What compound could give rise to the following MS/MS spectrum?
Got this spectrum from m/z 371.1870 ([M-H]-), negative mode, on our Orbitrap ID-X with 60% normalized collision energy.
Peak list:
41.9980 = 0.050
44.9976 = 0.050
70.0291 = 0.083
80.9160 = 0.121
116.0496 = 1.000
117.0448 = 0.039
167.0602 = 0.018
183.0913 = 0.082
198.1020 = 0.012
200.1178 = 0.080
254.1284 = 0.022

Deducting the [M-H]- adduct from the precursor gives 371.1870 + 1.0073 = 372.1943 Da.
Formula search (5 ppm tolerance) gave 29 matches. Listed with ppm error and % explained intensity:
C15H28N6O3S -0.2 ppm, 84%
C13H22F2N10O -0.9 ppm, 86%
C23H24N4O -2.0 ppm, 89%
C16H29N4O4P +4.4 ppm, 84%
Formula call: C23H24N4O | -2.0 ppm | RDBE 14
Which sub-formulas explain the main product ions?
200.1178 C12H14N3-, loss of C11H9NO
183.0913 C12H11N2-, loss of C11H12N2O
116.0496 C8H6N-, loss of C15H17N3O
70.0291 C3H4NO-, loss of C20H19N3
41.9980 CNO-, loss of C22H23N3; cyanate
The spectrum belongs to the C23H24N4O compound O=C(CCn1ccc2ccccc21)N1CCCCC1c1nc2ccccc2[nH]1.
